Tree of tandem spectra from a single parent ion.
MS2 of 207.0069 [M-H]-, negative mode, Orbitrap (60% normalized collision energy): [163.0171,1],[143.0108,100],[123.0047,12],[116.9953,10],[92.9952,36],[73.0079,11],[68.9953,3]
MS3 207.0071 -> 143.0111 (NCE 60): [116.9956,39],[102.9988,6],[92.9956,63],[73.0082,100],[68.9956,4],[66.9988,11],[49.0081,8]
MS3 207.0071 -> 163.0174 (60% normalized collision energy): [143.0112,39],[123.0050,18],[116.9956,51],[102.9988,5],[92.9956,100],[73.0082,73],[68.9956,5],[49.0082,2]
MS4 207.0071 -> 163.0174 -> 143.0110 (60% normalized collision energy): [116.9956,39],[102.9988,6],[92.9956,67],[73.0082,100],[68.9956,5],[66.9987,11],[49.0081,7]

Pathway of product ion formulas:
C8H3F4O2- -(CHFO2)-> C7H2F3-
C8H3F4O2- -(CO2)-> C7H3F4- -(FH)-> C7H2F3-
1. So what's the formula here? C8H4F4O2
2. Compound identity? 2-Fluoro-6-(trifluoromethyl)benzoic acid
3. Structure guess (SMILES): O=C(O)c1c(F)cccc1C(F)(F)F
